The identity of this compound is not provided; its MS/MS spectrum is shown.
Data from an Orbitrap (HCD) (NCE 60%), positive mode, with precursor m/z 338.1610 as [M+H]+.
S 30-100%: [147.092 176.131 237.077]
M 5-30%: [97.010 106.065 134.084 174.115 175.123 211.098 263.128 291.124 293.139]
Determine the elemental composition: C18H19N5O2. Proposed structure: NC1(C(=O)Nc2ccc3nc(-c4ccccn4)[nH]c3c2)CCOCC1.
